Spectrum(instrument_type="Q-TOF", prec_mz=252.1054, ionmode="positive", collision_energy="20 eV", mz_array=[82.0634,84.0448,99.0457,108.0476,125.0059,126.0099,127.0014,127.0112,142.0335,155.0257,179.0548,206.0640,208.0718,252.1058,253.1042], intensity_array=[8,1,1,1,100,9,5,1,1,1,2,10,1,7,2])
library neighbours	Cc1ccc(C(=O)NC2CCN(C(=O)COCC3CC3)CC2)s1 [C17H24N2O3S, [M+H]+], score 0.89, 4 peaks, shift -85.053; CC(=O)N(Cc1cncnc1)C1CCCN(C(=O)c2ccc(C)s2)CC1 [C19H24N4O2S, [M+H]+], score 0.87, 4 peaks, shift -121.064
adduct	[M+H-H2O]+
neutral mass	269.1086
candidate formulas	C13H19NO3S (+0.5 ppm), C11H13F2N5O (-0.5 ppm), C9H19NO8 (-8.8 ppm); 18 CHNOPSFCl formulas within 10 ppm
formula	C13H19NO3S
fragments	206.0640 C11H12NOS+; 125.0059 C6H5OS+; 82.0634 C5H8N+
smiles	C(=O)(NCC1(O)CC(OCC)C1)c1ccc(C)s1
name	N-[(3-ethoxy-1-hydroxycyclobutyl)methyl]-5-methylthiophene-2-carboxamide
